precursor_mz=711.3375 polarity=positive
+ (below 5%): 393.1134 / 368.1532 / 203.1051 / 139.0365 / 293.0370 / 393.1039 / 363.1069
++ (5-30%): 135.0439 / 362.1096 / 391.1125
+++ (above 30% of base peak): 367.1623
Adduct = [2M+Na]+
Formula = C19H24N2O4
Fragments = 367.1623 C19H24N2NaO4+; 203.1051 C11H16NaO2+; 135.0439 C8H7O2+
Groups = amide; lactam; benzene ring
Smiles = O=C1CCN(C(=O)C2(c3ccc4c(c3)OCO4)CCCCC2)CCN1
Name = 1-[1-(1,3-dioxaindan-5-yl)cyclohexanecarbonyl]-1,4-diazepan-5-one
Instrument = Bruker timsTOF Pro 2
Collision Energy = 60 eV
Ccs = 255.9
